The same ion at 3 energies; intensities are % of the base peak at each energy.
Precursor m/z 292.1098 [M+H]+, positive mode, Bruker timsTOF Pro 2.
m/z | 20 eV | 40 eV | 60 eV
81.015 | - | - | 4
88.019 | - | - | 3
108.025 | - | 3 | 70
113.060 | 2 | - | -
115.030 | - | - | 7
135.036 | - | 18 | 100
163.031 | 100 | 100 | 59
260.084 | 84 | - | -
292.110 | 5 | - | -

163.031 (C8H4FN2O+) dominates at low energy and 135.036 (C7H4FN2+) at high energy.
{"formula": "C14H14FN3O3", "smiles": "COC(=O)C1(CNC(=O)c2ccc3[nH]cnc3c2F)CC1"}
